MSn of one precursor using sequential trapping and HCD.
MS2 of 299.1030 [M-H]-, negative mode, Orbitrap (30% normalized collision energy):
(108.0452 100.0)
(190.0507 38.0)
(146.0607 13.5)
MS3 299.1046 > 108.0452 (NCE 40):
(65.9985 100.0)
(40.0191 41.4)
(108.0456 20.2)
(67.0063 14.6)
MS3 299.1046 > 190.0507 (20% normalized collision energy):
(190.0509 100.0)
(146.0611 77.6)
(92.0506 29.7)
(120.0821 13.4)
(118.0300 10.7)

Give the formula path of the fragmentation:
C16H15N2O4- -(C10H9NO3)-> C6H6NO-
C16H15N2O4- -(C6H7NO)-> C10H8NO3-
{"formula": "C16H16N2O4", "smiles": "O=C(O)CCc1ccc(NC(=O)c2cc(C3CC3)on2)cc1"}
